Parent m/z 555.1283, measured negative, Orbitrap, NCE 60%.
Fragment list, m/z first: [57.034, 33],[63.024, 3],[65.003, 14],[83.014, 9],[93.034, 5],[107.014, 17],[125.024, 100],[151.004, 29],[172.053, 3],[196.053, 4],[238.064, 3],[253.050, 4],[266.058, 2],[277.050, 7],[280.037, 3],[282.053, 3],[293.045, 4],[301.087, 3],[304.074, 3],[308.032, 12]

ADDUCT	[M-H]-
FORMULA	C31H24O10
CLASS	Flavonoids / Biflavonoids and polyflavonoids
SMILES	COc1ccc(C2Oc3cc(O)cc(O)c3C(=O)C2C2C(=O)c3c(O)cc(O)cc3OC2c2ccc(O)cc2)cc1
NAME	Sikokianin C
REPORTED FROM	Wikstroemia indica, Wikstroemia sikokiana, Stellera chamaejasme
